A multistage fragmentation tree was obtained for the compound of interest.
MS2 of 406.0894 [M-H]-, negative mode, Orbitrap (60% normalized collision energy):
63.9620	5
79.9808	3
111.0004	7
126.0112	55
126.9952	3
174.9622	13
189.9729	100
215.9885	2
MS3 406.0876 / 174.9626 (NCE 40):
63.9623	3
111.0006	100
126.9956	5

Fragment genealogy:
C20H21ClNO4S-, minus C14H17NO2 gives C6H4ClO2S-
Formula	C20H22ClNO4S
Smiles	c1cc(S(=O)(=O)NC2CCc3c(ccc(C)c3CCC(=O)O)C2)ccc1Cl
Name	terutroban
